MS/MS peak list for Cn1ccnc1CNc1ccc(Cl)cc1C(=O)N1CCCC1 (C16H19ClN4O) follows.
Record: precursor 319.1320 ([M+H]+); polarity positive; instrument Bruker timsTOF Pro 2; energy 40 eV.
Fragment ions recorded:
>30%: 95.0605
5-30%: 166.0060 / 248.0591
<5%: 168.0213
Ion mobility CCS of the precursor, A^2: 175.5
